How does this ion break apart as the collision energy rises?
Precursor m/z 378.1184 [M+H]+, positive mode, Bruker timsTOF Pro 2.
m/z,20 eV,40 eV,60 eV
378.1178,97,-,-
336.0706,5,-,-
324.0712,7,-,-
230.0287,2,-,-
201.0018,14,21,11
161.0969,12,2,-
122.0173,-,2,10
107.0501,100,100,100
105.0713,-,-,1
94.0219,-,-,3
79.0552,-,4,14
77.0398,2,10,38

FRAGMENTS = 201.0018 C8H6FO3S+; 122.0173 C7H3FO+
FORMULA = C19H20FNO4S
SMILES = CS(=O)(=O)c1ccc(F)c(C(=O)N(Cc2cccc(O)c2)CC2CC2)c1
